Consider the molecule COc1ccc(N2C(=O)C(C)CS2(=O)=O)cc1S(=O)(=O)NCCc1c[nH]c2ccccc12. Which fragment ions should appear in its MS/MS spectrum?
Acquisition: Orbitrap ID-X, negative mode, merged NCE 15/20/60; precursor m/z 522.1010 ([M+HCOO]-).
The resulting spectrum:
176.070 3,
189.065 7,
190.050 3,
190.073 3,
191.057 8,
210.021 6,
212.996 20,
227.011 8,
236.024 5,
240.032 3,
253.027 28,
254.035 70,
255.043 28,
269.058 29,
412.132 100 = C21H22N3O4S-,
476.094 5 = C21H22N3O6S2-
